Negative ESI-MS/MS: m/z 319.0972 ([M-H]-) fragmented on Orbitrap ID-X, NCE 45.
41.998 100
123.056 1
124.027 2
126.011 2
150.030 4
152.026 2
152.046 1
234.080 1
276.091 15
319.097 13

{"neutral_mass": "320.1040", "candidate_formulas": "C15H17ClN4O2 (+1.5 ppm), C13H18F6S (+3.5 ppm), C13H22ClN2O3P (-3.7 ppm), C14H22Cl2N2O2 (-4.2 ppm); 34 CHNOPSFCl formulas within 5 ppm", "formula": "C15H17ClN4O2", "diagnostic_ions": "41.998 = cyanate", "groups": "tertiary amine, aniline nitrogen, benzene ring, piperazine, pyrimidine, aryl chloride", "smiles": "O=c1cc(CN2CCN(c3ccc(Cl)cc3)CC2)[nH]c(=O)[nH]1"}
